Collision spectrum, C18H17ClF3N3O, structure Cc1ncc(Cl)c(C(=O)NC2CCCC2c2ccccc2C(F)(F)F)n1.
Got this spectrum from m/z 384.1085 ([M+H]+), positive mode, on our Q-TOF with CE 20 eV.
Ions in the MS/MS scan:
mass/charge  height  Annotation
344.097  1.00  C18H16ClFN3O+
384.109  0.34  C18H18ClF3N3O+
155.001  0.25  C6H4ClN2O+
172.028  0.21  C6H7ClN3O+
127.006  0.18
213.089  0.14  C12H12F3+
159.042  0.05  C8H6F3+
173.018  0.04
191.087  0.03
171.081  0.03  C12H11O+
324.091  0.02  C18H15ClN3O+
